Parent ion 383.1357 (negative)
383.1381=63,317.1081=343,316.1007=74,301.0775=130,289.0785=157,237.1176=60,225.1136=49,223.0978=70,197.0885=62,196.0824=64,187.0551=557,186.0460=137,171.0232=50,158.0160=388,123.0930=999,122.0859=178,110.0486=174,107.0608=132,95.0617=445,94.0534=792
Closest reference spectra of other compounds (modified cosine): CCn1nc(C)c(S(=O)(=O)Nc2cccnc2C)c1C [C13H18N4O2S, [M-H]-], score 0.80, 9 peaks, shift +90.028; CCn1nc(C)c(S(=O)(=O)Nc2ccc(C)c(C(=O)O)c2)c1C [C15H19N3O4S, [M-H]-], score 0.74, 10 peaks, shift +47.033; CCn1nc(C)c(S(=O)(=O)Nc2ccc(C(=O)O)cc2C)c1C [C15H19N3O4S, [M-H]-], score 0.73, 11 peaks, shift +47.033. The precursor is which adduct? [M-H]-. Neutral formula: C17H22F2N4O2S. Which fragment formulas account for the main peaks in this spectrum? 317.1081 C15H17N4O2S-; 123.0930 C7H11N2-; 107.0608 C6H7N2-; 95.0617 C5H7N2-; 94.0534 C5H6N2-. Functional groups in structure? tertiary amine; aniline nitrogen; sulfonamide; benzene ring; pyrazole. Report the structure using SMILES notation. CCn1nc(C)c(S(=O)(=O)Nc2ccc3c(c2)CN(CC(F)F)C3)c1C. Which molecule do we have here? N-[2-(2,2-difluoroethyl)-2,3-dihydro-1H-isoindol-5-yl]-1-ethyl-3,5-dimethyl-1H-pyrazole-4-sulfonamide. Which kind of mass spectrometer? Bruker timsTOF Pro 2. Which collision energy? 60 eV. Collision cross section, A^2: 191.8.
